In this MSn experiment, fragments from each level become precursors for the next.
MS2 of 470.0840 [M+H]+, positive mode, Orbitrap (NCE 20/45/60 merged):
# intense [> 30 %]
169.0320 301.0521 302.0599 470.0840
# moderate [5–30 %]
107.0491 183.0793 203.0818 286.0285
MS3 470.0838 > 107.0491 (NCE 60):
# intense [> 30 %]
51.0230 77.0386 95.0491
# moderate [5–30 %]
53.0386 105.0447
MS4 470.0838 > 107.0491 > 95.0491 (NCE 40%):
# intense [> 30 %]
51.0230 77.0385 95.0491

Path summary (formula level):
C22H20N3O5S2+ -(C15H13N3O4S2)-> C7H7O+ -(C)-> C6H7O+
FORMULA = C22H19N3O5S2
SMILES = COc1cc2ncn(-c3cc(OCc4ccccc4S(C)(=O)=O)c(C#N)s3)c2cc1OC
